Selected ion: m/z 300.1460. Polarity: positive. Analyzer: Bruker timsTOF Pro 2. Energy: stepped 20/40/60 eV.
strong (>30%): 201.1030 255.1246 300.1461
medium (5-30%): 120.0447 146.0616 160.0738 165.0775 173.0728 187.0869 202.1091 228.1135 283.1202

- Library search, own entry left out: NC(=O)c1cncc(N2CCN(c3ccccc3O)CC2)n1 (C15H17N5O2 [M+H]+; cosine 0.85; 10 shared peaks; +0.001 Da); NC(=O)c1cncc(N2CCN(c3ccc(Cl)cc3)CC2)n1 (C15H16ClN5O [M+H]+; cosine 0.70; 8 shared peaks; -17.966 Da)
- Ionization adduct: [M+H]+
- Theoretical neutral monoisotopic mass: 299.1382
- Molecular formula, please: C15H17N5O2
- Formula, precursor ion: C15H18N5O2+
- What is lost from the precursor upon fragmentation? H3N (ammonia) to 283.1202; CH3NO (formamide (or NH3 + CO)) to 255.1246
- Annotation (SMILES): NC(=O)c1cncc(N2CCN(c3cccc(O)c3)CC2)n1
- Library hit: 6-[4-(3-hydroxyphenyl)piperazin-1-yl]pyrazine-2-carboxamide
